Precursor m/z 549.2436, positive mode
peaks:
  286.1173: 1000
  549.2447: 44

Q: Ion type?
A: [2M+Na]+
Q: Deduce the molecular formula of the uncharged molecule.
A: C13H17N3O3
Q: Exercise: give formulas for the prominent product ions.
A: 286.1173 C13H17N3NaO3+
Q: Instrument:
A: Bruker timsTOF Pro 2
Q: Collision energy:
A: 20 eV
Q: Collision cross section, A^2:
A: 221.5
